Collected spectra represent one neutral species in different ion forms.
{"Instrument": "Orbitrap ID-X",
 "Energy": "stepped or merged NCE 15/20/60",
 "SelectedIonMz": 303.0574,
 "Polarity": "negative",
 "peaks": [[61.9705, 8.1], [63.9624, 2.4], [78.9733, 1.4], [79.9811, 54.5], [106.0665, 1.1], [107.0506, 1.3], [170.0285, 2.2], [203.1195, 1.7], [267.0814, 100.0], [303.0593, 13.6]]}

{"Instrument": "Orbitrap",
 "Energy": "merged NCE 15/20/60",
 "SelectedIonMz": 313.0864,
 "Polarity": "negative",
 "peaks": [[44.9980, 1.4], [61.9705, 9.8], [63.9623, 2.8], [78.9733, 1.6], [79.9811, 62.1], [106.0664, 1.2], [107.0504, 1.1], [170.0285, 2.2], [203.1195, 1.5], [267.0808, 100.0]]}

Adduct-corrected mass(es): 268.0880 from 303.0574 as [M+Cl]-, 268.0882 from 313.0864 as [M+HCOO]-.
Formula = C12H16N2O3S
Fragments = from the [M+Cl]- precursor, 267.0814 C12H15N2O3S-; 79.9811 H2NO2S-; 61.9705 NOS-
Smiles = Cc1ccc(S(N)(=O)=O)c(C(=O)NCC2CC2)c1
